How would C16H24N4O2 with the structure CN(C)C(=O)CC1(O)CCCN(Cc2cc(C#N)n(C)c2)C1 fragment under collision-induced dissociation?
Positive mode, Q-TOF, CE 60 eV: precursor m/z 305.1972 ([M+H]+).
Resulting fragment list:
m/z,intensidade
65.0397,0.028
78.0347,0.071
92.0501,0.229
93.0476,0.050
103.0296,0.075
118.0533,0.067
119.0610,1.000
Collision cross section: 177.1
